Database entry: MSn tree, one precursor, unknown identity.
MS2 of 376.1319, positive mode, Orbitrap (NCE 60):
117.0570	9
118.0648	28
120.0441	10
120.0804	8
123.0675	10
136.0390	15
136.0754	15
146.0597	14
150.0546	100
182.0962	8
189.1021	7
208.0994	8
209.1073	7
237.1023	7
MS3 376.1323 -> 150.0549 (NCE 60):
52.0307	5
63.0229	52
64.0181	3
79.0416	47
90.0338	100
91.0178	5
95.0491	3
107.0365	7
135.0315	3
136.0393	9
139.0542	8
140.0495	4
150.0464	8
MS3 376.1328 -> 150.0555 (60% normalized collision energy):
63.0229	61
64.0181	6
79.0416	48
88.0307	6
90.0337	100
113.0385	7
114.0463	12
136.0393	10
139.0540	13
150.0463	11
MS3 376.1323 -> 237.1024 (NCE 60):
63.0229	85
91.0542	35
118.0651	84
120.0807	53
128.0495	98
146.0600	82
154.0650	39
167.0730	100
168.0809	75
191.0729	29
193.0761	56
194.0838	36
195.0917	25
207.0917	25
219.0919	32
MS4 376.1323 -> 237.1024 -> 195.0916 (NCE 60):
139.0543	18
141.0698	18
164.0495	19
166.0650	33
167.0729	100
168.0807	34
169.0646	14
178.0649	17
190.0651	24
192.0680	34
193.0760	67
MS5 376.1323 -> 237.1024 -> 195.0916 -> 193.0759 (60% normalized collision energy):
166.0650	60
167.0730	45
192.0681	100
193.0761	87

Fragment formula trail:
C18H22N3O4S+ -(C10H14N2O2S)-> C8H8NO2+
C18H22N3O4S+ -(C10H14N2O2S)-> C8H8NO2+
C18H22N3O4S+ -(C3H9NO3S)-> C15H13N2O+ -(C2H2O)-> C13H11N2+ -(H2)-> C13H9N2+
Adduct: [M+H]+
Formula: C18H21N3O4S
Smiles: CCNS(=O)(=O)c1ccc2c(c1)N(C(=O)Cc1ccc(OC)cn1)CC2
